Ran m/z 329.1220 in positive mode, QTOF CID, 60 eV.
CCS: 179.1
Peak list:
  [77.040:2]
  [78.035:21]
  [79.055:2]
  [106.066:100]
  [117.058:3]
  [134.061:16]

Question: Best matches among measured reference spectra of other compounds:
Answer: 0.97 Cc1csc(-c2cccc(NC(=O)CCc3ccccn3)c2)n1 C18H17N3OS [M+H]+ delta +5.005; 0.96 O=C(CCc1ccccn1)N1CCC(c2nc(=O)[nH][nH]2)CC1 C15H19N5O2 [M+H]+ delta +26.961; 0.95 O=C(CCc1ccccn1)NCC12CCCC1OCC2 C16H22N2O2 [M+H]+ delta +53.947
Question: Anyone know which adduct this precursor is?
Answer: [M+H]+
Question: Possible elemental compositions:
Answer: C11H25ClN4OS2 (-3.4 ppm), C17H14F2N4O (+3.5 ppm), C10H22FN4O3PS (+4.0 ppm), C14H20F4O2S (+8.3 ppm); 59 CHNOPSFCl formulas within 10 ppm
Question: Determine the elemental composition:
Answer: C17H14F2N4O
Question: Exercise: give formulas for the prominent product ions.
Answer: 134.061 C8H8NO+
Question: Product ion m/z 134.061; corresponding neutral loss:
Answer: C9H7F2N3
Question: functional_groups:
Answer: amide; benzene ring; pyridine; pyrazole; aryl fluoride
Question: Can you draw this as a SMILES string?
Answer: Fc1cccc(-c2cc(NC(=O)CCc3ccccn3)[nH]n2)c1F
